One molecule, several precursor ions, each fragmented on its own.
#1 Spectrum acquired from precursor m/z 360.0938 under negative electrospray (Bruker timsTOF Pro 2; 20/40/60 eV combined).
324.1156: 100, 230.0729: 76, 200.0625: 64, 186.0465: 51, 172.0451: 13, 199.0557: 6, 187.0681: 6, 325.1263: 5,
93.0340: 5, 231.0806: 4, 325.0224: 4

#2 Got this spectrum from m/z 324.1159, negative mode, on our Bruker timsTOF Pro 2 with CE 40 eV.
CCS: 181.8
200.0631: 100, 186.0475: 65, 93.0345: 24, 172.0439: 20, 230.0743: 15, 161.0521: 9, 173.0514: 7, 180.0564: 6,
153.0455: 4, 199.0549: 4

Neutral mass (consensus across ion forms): 325.1244 from 360.0938 as [M+Cl]-; 325.1232 from 324.1159 as [M-H]-
FORMULA: C18H16FN3O2
FRAGMENTS: from the [M+Cl]- precursor, 325.1263 C18H16FN3O2-, 324.1156 C18H15FN3O2-, 172.0451 C10H5FN2-, 93.0340 C6H5O-
SMILES: O=C(NCCOc1ccccc1)c1c[nH]nc1-c1ccc(F)cc1
